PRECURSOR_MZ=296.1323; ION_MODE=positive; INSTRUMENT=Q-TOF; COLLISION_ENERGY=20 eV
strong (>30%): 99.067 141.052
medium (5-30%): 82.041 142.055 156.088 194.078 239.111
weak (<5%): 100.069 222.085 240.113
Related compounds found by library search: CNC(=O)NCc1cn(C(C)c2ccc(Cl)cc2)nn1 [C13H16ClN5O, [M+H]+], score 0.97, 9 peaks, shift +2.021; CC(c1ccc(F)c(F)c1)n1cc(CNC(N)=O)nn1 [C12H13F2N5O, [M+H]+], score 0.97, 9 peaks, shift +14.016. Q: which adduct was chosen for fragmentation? [M+H]+. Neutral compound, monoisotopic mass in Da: 295.1245. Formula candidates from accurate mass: C13H15F2N5O (+1.9 ppm), C11H20F2N3O2P (-3.7 ppm), C12H20ClF2N3O (-4.3 ppm), C13H18FN5S (-5.7 ppm), C14H24Cl2FN (-6.6 ppm); 20 CHNOPSFCl formulas within 10 ppm. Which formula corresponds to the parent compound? C13H15F2N5O. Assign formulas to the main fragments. 239.111 C11H13F2N4+, 156.088 C5H10N5O+, 141.052 C8H7F2+, 99.067 C3H7N4+. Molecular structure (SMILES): CNC(=O)NCc1cn(C(C)c2ccc(F)cc2F)nn1. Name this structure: 1-({1-[(1S)-1-(2,4-difluorophenyl)ethyl]-1H-1,2,3-triazol-4-yl}methyl)-3-methylurea.
